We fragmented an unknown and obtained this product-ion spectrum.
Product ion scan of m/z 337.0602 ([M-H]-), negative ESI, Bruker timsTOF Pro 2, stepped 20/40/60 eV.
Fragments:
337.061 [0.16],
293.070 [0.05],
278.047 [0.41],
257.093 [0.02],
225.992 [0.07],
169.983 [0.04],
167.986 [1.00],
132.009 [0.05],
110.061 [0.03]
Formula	C15H15ClN2O5
Groups	carboxylic acid; amide; nitrile; benzene ring; aryl chloride
Smiles	c1(Cl)cc(NC(=O)C2(C#N)CCOCC2)ccc1OCC(=O)O
Name	2-[2-chloro-4-(4-cyanooxane-4-amido)phenoxy]acetic acid
